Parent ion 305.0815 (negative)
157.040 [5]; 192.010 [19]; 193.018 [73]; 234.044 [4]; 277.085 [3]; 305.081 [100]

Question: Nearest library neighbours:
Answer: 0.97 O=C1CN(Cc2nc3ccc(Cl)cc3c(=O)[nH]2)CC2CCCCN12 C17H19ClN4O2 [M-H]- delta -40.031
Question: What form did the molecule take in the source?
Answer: [M-H]-
Question: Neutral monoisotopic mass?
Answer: 306.0884
Question: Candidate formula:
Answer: C14H15ClN4O2
Question: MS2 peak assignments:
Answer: 234.044 C11H9ClN3O-, 193.018 C9H6ClN2O-, 157.040 C9H5N2O-
Question: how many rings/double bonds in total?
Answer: 9
Question: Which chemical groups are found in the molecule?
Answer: lactam, tertiary amine, benzene ring, piperazine, pyrimidine, aryl chloride
Question: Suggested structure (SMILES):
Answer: C1C(=O)N(C)CCN1Cc1nc2ccc(Cl)cc2c(=O)[nH]1
Question: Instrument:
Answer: Bruker timsTOF Pro 2
Question: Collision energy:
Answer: stepped 20/40/60 eV
Question: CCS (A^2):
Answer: 172.6
